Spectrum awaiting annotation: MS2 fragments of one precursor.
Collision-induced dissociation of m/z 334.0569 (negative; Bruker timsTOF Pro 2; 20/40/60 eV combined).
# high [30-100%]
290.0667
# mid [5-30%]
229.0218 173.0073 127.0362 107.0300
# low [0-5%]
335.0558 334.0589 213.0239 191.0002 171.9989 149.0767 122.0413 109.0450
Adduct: [M-H]-
Formula: C13H15F2NO5S
Groups: carboxylic acid; sulfonamide; benzene ring; morpholine; aryl fluoride
Smiles: Cc1cc(S(=O)(=O)N2CCOCC2CC(=O)O)c(F)cc1F
